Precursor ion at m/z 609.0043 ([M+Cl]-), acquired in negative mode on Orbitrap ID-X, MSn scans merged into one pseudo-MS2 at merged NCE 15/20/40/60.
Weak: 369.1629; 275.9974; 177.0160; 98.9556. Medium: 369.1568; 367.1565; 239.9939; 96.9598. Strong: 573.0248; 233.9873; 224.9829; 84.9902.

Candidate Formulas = C17H28Cl2O13S2 (+0.1 ppm), C24H9F2N8O6P (-0.3 ppm), C24H19Cl2F3N2O5S (+0.9 ppm), C18H11F4N8O8P (-4.3 ppm); 477 CHNOPSFCl formulas within 5 ppm
Formula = C24H19Cl2F3N2O5S
Fragments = 573.0248 C24H18Cl2F3N2O5S-; 96.9598 HO4S-; 84.9902 CF3O-
Smiles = O=S(=O)(NC1COCC(n2c3ccc(Cl)cc3c3cc(Cl)ccc32)C1O)c1ccc(OC(F)(F)F)cc1
Name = Anticancer agent 7
